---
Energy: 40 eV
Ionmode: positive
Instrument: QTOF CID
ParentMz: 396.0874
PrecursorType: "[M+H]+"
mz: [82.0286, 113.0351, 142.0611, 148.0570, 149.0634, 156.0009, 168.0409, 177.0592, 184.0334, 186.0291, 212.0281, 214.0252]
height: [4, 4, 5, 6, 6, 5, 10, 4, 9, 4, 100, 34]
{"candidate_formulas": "C16H15ClFN5O4 (+1.2 ppm), C15H18N5O4PS (-4.0 ppm), C19H13F4NO4 (+5.2 ppm); 176 CHNOPSFCl formulas within 10 ppm", "formula": "C16H15ClFN5O4", "fragments": "212.0281 C10H8ClFNO+, 184.0334 C9H8ClFN+, 168.0409 C6H6N3O3+, 149.0634 C9H8FN+, 148.0570 C9H7FN+", "smiles": "O=C1NC(=O)C2(CN(C(=O)NC3CC(=O)N(c4ccc(Cl)c(F)c4)C3)C2)N1"}
